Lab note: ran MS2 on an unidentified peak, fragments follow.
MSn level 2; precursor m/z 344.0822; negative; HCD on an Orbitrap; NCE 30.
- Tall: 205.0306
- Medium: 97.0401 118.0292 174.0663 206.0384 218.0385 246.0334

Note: [M-H]- assumed; M = 344.0822 + 1.0073 = 345.0895 Da.
My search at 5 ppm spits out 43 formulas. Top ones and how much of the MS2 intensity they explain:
C15H15N5O3S -0.2 ppm, 100%
C10H16ClN9OS +2.2 ppm, 100%
C10H15F4N5O2S +3.5 ppm, 100%
Equal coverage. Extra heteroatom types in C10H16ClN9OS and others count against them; C15H15N5O3S stands (-0.2 ppm, RDBE 11).
Major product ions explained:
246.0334 C11H8N3O2S-, loss of C4H6N2O
218.0385 C10H8N3OS-, loss of C5H6N2O2
206.0384 C9H8N3OS-, loss of C6H6N2O2
97.0401 C4H5N2O-, loss of C11H9N3O2S
Confirmed: Cc1cc(NC(=O)CSc2nnc(-c3ccc(O)cc3)n2C)no1 (C15H15N5O3S).
